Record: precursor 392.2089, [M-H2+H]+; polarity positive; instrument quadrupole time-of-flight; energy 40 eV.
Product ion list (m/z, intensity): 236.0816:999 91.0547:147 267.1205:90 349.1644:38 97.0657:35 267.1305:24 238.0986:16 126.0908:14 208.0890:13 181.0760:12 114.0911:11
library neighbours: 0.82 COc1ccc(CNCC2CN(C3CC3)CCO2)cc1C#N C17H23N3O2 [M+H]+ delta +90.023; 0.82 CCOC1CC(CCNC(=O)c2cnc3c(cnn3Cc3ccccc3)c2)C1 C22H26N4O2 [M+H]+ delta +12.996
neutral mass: 393.2165
candidate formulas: C13H29FN9O2P (+1.7 ppm), C22H27N5O2 (+2.0 ppm), C14H32ClN9S (-4.4 ppm), C17H33FN3O4P (-5.1 ppm); 45 CHNOPSFCl formulas within 10 ppm
formula: C22H27N5O2
precursor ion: C22H26N5O2+
diagnostic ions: 91.0547 = benzyl/tropylium
groups: amide, tertiary amine, benzene ring, pyridine, pyrazole
smiles: CN(C)C1(CNC(=O)c2cnc3c(cnn3Cc3ccccc3)c2)CCOCC1
name: 1-benzyl-N-{[4-(dimethylamino)oxan-4-yl]methyl}-1H-pyrazolo[3,4-b]pyridine-5-carboxamide
